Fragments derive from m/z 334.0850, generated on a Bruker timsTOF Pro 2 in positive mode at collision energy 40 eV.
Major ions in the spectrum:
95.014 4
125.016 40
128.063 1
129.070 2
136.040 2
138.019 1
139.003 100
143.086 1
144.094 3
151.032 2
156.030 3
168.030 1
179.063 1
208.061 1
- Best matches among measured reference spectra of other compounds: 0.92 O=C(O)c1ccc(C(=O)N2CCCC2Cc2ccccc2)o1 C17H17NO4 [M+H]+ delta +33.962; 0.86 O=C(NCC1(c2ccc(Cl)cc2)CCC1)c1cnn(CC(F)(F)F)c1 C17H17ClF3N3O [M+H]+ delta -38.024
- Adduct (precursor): [M+H]+
- MONOISOTOPIC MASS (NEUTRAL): 333.0768
- Formulas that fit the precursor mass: C14H17ClFNO5 (-0.6 ppm), C17H16ClNO4 (+2.8 ppm), C9H21Cl2N5O2S (-4.7 ppm); 78 CHNOPSFCl formulas within 10 ppm
- Molecular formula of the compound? C17H16ClNO4
- Which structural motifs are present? carboxylic acid, amide, benzene ring, pyrrolidine, furan, aryl chloride
- What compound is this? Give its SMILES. O=C(O)c1ccc(C(=O)N2CCCC2Cc2ccccc2Cl)o1
- Which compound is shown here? 5-{2-[(2-chlorophenyl)methyl]pyrrolidine-1-carbonyl}furan-2-carboxylic acid
